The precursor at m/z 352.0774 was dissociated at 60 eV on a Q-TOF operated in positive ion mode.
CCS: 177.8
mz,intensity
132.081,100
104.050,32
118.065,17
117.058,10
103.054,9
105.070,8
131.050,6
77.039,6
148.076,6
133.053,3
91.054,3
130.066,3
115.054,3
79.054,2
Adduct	[M+H]+
Formula	C17H18ClNO3S
Fragments	132.081 C9H10N+; 118.065 C8H8N+; 117.058 C8H7N+; 105.070 C8H9+; 104.050 C7H6N+; 103.054 C8H7+; 77.039 C6H5+
Diagnostic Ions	91.054 = benzyl/tropylium; 77.039 = phenyl
Smiles	COc1cc(C)c(Cl)cc1S(=O)(=O)N1CCCc2ccccc21
Name	1-(5-chloro-2-methoxy-4-methylbenzenesulfonyl)-1,2,3,4-tetrahydroquinoline
